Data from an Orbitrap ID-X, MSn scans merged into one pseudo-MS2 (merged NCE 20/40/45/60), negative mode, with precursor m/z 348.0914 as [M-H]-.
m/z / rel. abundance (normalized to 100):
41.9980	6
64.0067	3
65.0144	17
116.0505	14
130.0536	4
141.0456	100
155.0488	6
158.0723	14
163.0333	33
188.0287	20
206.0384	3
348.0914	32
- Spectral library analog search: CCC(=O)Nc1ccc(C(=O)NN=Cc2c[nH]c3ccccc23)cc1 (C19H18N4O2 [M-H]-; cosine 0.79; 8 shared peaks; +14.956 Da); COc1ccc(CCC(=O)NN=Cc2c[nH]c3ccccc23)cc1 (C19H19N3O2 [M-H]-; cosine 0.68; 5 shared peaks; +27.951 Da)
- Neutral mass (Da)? 349.0997
- What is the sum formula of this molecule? C18H15N5OS
- Precursor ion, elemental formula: C18H14N5OS-
- Fragment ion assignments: 188.0287 C9H6N3S-, 163.0333 C8H7N2S-, 141.0456 C9H5N2-
- What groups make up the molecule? amide, benzene ring, indole, thiophene, pyrazole
- Which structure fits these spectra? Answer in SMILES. Cc1ccc(-c2cc(C(=O)NN=Cc3c[nH]c4ccccc34)n[nH]2)s1
- Name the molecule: N'-(1H-indol-3-ylmethylene)-3-(5-methyl-2-thienyl)-1H-pyrazole-5-carbohydrazide
